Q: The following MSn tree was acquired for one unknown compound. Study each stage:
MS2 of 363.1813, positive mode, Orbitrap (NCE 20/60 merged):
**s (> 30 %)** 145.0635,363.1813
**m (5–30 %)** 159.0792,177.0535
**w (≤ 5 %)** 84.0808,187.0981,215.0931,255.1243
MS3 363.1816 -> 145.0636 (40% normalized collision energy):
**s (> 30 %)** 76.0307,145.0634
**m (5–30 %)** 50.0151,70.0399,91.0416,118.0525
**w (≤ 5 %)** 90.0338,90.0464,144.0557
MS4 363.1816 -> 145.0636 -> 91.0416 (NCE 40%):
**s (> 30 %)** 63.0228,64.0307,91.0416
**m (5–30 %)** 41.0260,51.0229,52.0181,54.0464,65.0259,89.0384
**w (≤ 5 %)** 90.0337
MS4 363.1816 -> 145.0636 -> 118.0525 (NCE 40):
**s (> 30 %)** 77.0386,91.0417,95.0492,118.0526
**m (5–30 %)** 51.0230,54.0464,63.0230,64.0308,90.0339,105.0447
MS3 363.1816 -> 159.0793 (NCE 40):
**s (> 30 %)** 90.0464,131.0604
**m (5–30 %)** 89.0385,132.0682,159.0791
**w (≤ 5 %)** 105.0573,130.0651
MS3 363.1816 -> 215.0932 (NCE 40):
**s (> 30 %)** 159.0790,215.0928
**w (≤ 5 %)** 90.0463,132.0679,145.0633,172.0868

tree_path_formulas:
C21H23N4O2+ -(C13H16NO2)-> C8H7N3+ -(C2H2N2)-> C6H5N+
C21H23N4O2+ -(C13H16NO2)-> C8H7N3+ -(CHN)-> C7H6N2+
C21H23N4O2+ -(C10H12O)-> C11H11N4O+
adduct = [M+H]+
formula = C21H22N4O2
smiles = O=C(c1ccc(-n2cnnc2)cc1)N1CCC(C(O)c2ccccc2)CC1
